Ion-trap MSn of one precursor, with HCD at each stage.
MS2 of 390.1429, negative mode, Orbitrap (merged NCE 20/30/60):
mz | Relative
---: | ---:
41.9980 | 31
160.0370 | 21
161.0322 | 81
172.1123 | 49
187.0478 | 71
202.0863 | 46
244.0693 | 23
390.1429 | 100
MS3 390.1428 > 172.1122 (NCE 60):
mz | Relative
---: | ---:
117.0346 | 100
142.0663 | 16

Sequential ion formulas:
C20H19F3N3O2- -(C8H5F3N2O2)-> C12H14N-
Adduct: [M-H]-
Formula: C20H20F3N3O2
Smiles: CCC(C(=O)N1CCN(c2ccnc(C(F)(F)F)c2)C(=O)C1)c1ccccc1
